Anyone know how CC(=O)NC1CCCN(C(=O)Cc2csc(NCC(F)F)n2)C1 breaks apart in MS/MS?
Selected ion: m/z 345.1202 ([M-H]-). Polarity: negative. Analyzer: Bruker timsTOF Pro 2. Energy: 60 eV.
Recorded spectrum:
82.982	8
97.995	36
108.986	32
135.986	41
137.989	100
139.006	6
141.103	18
